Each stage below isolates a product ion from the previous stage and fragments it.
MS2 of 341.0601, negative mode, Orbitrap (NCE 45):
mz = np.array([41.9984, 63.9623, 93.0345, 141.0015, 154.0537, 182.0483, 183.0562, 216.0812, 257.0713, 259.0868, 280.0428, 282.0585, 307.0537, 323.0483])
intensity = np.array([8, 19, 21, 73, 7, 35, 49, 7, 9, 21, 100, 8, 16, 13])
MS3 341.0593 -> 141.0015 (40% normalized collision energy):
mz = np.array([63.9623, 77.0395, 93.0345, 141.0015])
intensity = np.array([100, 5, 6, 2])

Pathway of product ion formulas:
C17H13N2O4S- -(C11H8N2O2)-> C6H5O2S-
Adduct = [M-H]-
Formula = C17H14N2O4S
Name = oxamflatin
Smiles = O=C(C=CC#Cc1cccc(NS(=O)(=O)c2ccccc2)c1)NO
